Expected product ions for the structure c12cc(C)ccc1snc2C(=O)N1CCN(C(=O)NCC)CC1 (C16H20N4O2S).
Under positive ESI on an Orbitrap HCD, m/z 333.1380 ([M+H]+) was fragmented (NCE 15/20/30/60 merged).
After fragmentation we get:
262.1010, 100 | 194.0270, 43
148.0215, 35 | 166.0322, 27
175.0325, 20 | 219.0588, 11
333.1383, 4 | 104.0495, 4
288.0806, 3 | 121.0107, 2
